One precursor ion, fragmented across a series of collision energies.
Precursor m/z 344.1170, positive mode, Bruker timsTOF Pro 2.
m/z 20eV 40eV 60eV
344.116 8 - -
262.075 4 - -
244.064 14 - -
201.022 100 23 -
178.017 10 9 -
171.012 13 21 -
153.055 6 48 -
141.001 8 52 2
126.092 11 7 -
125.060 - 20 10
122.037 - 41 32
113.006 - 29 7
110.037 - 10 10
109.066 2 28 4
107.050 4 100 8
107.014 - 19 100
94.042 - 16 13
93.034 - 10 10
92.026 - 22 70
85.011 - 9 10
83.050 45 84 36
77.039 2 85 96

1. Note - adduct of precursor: [M+H]+
2. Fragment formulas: 244.064 C10H14NO4S+; 201.022 C8H9O4S+; 171.012 C7H7O3S+; 141.001 C6H5O2S+; 126.092 C7H12NO+; 125.060 C7H9O2+; 122.037 C7H6O2+; 110.037 C6H6O2+
3. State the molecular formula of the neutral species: C15H21NO6S
4. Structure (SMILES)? COc1cccc(OC)c1S(=O)(=O)N1CCOCC12CCOC2
